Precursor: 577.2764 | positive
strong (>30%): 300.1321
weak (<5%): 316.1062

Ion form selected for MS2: [2M+Na]+. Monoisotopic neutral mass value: 277.1426. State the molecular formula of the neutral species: C14H19N3O3. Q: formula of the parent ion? C28H38N6NaO6+. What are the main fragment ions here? 300.1321 C14H19N3NaO3+. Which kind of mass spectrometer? Bruker timsTOF Pro 2. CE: 20/40/60 eV combined. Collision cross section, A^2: 227.4.
